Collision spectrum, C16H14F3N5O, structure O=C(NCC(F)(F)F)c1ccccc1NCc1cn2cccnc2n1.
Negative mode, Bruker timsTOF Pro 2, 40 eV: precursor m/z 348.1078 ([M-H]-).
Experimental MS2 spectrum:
strong (>30%): 118.041 145.041 156.033 176.039 177.047 233.084 249.079 260.095 261.078 288.089
medium (5-30%): 169.040 221.084
